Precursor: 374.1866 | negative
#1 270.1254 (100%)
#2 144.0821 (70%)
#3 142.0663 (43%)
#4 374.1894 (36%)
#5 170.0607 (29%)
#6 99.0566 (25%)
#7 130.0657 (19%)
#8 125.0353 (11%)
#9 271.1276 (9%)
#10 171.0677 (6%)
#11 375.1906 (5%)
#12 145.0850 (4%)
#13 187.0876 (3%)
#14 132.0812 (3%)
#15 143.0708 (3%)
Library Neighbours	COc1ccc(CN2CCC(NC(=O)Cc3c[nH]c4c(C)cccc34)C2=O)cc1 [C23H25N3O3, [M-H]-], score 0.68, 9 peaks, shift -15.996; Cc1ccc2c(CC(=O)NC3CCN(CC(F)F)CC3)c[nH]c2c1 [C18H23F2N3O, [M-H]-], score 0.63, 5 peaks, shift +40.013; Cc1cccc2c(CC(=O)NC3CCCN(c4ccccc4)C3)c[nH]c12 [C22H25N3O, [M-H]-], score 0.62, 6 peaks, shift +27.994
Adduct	[M-H]-
Candidate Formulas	C23H25N3O2 (-2.1 ppm), C12H28ClF2N7O2 (-5.9 ppm), C22H30ClNO2 (-7.0 ppm), C17H33Cl2F2NO (+8.4 ppm), C18H33NO3S2 (+9.8 ppm); 56 CHNOPSFCl formulas within 10 ppm
Formula	C23H25N3O2
Groups	amide, lactam, benzene ring, indole
Smiles	Cc1ccc(CN2CCC(NC(=O)Cc3c[nH]c4c(C)cccc34)C2=O)cc1
Name	2-(7-methyl-1H-indol-3-yl)-N-{1-[(4-methylphenyl)methyl]-2-oxopyrrolidin-3-yl}acetamide
Instrument	Bruker timsTOF Pro 2
Collision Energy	40 eV
Ccs	187.8
